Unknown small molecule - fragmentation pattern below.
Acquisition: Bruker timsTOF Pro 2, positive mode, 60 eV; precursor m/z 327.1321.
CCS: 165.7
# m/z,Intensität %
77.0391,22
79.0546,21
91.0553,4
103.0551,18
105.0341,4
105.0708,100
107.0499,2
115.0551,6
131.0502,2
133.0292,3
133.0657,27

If [M+H]+ is correct, the neutral compound is 327.1321 - 1.0073 = 326.1248 Da.
54 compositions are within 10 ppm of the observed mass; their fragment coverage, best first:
C16H17F3N2O2 +1.9 ppm, 100%
C14H14N8O2 +2.6 ppm, 100%
C18H18N2O4 -5.6 ppm, 100%
C13H18N4O6 +6.7 ppm, 100%
Fragment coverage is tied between C16H17F3N2O2 and C14H14N8O2; the assignment is C16H17F3N2O2 (+1.9 ppm, RDBE 8).
Annotated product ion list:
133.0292 C8H5O2+, loss of C8H13F3N2
105.0341 C7H5O+, loss of C9H13F3N2O
79.0546 C6H7+, loss of C10H11F3N2O2
77.0391 C6H5+, loss of C10H13F3N2O2; phenyl
Conclusion: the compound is N#CCCN(CCC(F)(F)F)C(=O)C1CCOc2ccccc21, formula C16H17F3N2O2.
